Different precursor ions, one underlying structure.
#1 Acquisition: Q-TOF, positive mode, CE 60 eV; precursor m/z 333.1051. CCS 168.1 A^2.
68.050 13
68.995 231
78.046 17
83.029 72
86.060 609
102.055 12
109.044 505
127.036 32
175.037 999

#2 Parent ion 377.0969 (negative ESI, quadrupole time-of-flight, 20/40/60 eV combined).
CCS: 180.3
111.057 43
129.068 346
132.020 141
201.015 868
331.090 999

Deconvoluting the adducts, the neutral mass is 332.0978 from 333.1051 as [M+H]+, 332.0987 from 377.0969 as [M+HCOO]-.
formula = C14H15F3N2O4
fragments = from the [M+H]+ precursor, 175.037 C8H6F3O+; 127.036 C7H5F2+; 86.060 C4H8NO+; 68.995 CF3+
smiles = NC(=O)C1CN(C(=O)Cc2ccc(OC(F)(F)F)cc2)CCO1
name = 4-{2-[4-(trifluoromethoxy)phenyl]acetyl}morpholine-2-carboxamide
